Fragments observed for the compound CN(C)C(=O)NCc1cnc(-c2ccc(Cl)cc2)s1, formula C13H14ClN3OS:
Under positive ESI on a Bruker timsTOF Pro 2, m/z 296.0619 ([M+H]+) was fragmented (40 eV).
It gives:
# +++, over 30%
251.004 [C11H8ClN2OS+], 209.006
# ++, 5 to 30%
207.999 [C10H7ClNS+], 195.999 [C9H7ClNS+], 174.038 [C10H8NS+]
# +, up to 5%
154.972, 138.011
Collision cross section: 169.8
